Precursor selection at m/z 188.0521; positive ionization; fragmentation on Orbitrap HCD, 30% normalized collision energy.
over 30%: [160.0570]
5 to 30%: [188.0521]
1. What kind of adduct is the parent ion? [M+H]+
2. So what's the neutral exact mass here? 187.0445
3. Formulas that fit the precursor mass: C8H7F2NO2 (+1.8 ppm), C11H9NS (-4.0 ppm), C5H8F3NO3 (-4.3 ppm)
4. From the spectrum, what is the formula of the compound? C8H7F2NO2
5. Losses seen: CO (carbon monoxide) to 160.0570
6. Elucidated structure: Cc1cc(C(=O)O)ncc1C(F)F
7. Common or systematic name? 5-(Difluoromethyl)-4-methylpyridine-2-carboxylic acid
